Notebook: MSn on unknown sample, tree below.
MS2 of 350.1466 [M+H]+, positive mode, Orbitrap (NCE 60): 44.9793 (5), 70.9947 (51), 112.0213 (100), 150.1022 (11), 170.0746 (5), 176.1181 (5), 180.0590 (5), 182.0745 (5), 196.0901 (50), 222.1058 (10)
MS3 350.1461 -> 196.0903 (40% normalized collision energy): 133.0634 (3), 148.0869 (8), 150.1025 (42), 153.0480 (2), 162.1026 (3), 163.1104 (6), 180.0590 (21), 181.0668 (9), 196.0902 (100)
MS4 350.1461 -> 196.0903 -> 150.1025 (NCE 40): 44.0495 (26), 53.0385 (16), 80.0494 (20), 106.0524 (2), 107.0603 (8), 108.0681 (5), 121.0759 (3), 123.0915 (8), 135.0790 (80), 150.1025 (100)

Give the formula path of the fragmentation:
C16H24N5S2+ -(C7H10N2S)-> C9H14N3S+ -(CH2S)-> C8H12N3+
1. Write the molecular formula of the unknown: C16H23N5S2
2. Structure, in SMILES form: CCc1cc(N2CCN(Cc3csc(C)n3)CC2)nc(SC)n1
3. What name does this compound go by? 4-ethyl-6-{4-[(2-methyl-1,3-thiazol-4-yl)methyl]piperazin-1-yl}-2-(methylsulfanyl)pyrimidine
